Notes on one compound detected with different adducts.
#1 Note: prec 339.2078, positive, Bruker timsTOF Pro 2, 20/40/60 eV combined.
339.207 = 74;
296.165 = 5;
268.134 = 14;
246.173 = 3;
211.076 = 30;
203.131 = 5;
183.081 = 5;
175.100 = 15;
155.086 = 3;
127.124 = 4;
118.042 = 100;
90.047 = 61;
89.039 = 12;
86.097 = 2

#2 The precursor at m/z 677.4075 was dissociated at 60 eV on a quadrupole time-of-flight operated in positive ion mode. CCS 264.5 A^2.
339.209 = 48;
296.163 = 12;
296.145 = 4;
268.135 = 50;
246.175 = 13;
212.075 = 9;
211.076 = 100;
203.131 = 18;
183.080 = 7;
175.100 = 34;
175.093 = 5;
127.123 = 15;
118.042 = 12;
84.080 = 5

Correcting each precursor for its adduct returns 338.2005 from 339.2078 as [M+H]+; 338.2001 from 677.4075 as [2M+H]+.
What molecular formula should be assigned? C21H26N2O2. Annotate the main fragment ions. from the [M+H]+ precursor, 268.134 C17H18NO2+, 211.076 C14H11O2+, 175.100 C11H13NO+, 118.042 C8H6O+, 90.047 C7H6+. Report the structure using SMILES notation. CCN1CCCN(C(=O)c2ccc(COc3ccccc3)cc2)CC1. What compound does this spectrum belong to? 1-ethyl-4-[4-(phenoxymethyl)benzoyl]-1,4-diazepane.
